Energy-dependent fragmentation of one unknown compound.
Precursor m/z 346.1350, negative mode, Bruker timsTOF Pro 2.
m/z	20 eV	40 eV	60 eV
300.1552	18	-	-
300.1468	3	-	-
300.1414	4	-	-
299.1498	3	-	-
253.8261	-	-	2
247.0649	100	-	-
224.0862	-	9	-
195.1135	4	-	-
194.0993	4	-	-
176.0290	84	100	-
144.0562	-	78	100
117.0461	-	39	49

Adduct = [M-H]-
Fragments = 247.0649 C11H11N4OS-; 176.0290 C8H6N3S-; 117.0461 C7H5N2-
Formula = C16H21N5O2S
Name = 3-tert-butyl-1-{2-[(4-phenyl-4H-1,2,4-triazol-3-yl)sulfanyl]propanoyl}urea
Smiles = c1nnc(SC(C)C(=O)NC(=O)NC(C)(C)C)n1-c1ccccc1
